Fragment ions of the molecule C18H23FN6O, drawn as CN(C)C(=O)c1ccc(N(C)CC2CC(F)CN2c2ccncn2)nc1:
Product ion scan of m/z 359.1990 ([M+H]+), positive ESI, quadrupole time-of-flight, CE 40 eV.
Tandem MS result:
314.142 | 16; 294.135 | 2; 244.145 | 6; 192.114 | 3; 180.094 | 100; 160.087 | 14; 135.056 | 4
